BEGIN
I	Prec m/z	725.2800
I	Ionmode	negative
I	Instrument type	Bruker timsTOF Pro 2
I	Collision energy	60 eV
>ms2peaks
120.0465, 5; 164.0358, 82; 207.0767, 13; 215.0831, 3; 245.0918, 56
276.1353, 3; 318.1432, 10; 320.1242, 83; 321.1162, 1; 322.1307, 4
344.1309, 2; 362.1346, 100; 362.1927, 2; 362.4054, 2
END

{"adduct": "[2M-H]-", "formula": "C17H21N3O6", "smiles": "CC(=O)N(CC(=O)O)CC1CN(C(=O)c2cccc(C(N)=O)c2)CCO1"}
